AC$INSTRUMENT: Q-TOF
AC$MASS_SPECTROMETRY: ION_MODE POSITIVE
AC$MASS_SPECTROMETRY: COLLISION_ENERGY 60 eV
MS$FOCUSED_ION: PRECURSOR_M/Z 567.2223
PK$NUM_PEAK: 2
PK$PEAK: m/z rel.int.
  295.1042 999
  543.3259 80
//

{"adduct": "[2M+Na]+", "neutral_mass": "272.1161", "formula": "C15H16N2O3", "precursor_ion": "C30H32N4NaO6+"}
